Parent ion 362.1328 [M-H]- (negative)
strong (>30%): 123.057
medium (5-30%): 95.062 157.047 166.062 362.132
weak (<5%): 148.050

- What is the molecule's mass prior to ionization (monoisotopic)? 363.1394
- Formula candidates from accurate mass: C10H21ClF3N7O2 (+0.9 ppm), C18H19F2N3O3 (+1.7 ppm), C12H21N5O8 (+2.9 ppm), C15H23ClF5NO (+3.4 ppm), C13H19F6N3O2 (+5.3 ppm); 82 CHNOPSFCl formulas within 10 ppm
- Candidate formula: C18H19F2N3O3
- Which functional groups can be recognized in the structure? amide, benzene ring
- Structure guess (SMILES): Cc1n[nH]c(=O)c(C(=O)NC2CCCc3cc(OC(F)F)ccc32)c1C
- MS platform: Bruker timsTOF Pro 2
- CE: 40 eV
- Collision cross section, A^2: 190.0
